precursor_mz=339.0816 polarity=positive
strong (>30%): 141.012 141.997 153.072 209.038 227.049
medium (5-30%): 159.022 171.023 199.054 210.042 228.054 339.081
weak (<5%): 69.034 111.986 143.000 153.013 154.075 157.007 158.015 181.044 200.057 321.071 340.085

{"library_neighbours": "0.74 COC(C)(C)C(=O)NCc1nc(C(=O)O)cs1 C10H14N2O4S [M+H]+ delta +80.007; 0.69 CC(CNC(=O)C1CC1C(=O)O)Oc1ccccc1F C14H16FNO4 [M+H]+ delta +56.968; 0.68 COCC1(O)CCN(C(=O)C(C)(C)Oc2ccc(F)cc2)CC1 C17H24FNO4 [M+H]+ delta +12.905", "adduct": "[M+H]+", "neutral_mass": "338.0737", "formula": "C15H15FN2O4S", "fragments": "227.049 C9H11N2O3S+; 209.038 C9H9N2O2S+; 199.054 C8H11N2O2S+; 153.072 C9H10FO+; 141.012 C5H5N2OS+", "name": "2-{[2-(4-fluorophenoxy)-2-methylpropanamido]methyl}-1,3-thiazole-4-carboxylic acid", "smiles": "c1cc(OC(C)(C)C(=O)NCc2nc(C(=O)O)cs2)ccc1F", "instrument": "Bruker timsTOF Pro 2", "collision_energy": "20 eV", "ccs": "179.6"}
